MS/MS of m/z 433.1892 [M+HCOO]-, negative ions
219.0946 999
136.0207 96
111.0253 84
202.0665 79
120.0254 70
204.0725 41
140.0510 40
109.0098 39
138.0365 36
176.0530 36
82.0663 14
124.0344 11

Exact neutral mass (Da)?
388.1911
Which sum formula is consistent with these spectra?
C20H25FN4O3
Calculate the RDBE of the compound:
10
Give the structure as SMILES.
CN1CCC(CNC(=O)N2CCC(c3noc4cc(F)ccc34)CC2)CC1=O
Which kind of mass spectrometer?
Bruker timsTOF Pro 2
CE:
40 eV
CCS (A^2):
203.1
